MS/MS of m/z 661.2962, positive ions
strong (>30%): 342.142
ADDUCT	[2M+Na]+
FORMULA	C16H21N3O4
INSTRUMENT	Bruker timsTOF Pro 2
COLLISION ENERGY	20/40/60 eV combined
CCS	239.8
